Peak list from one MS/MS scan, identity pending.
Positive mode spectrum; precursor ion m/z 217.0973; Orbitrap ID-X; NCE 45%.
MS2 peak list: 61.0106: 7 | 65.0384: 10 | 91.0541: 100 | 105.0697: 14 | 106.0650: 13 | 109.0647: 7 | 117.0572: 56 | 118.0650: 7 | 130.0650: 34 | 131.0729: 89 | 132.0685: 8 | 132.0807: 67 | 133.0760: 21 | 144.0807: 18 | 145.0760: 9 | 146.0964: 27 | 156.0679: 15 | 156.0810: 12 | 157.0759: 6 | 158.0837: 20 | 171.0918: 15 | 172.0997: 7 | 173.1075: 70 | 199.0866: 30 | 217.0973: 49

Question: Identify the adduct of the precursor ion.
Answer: [M+H]+
Question: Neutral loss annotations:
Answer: H2O (water) to 199.0866, CO2 (carbon dioxide) to 173.1075
Question: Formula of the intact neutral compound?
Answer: C12H12N2O2
Question: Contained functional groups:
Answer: carboxylic acid; benzene ring; pyrazole
Question: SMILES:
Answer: Cc1ccccc1-n1ncc(C(=O)O)c1C
